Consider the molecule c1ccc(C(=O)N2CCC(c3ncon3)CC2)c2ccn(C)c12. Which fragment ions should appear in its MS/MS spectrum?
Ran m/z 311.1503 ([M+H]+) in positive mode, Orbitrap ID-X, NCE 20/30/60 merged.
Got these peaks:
add_peak(103.0539, 7);
add_peak(130.0649, 20) C9H8N+;
add_peak(148.0755, 31);
add_peak(158.0601, 100) C10H8NO+;
add_peak(311.1504, 3) C17H19N4O2+
